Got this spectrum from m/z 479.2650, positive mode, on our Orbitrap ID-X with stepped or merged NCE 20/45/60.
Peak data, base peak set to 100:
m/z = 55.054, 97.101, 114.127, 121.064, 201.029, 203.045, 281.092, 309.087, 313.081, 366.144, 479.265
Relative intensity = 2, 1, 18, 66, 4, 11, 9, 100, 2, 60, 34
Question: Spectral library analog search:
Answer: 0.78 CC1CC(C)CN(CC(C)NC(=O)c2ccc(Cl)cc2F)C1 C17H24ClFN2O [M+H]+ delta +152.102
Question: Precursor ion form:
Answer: [M+H]+
Question: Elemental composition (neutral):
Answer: C27H34N4O4
Question: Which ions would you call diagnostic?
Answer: 121.064 = methoxybenzyl
Question: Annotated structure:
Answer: CCC1CCCCN1CCCNC(=O)c1ccc2c(=O)n(Cc3ccc(OC)cc3)c(=O)[nH]c2c1
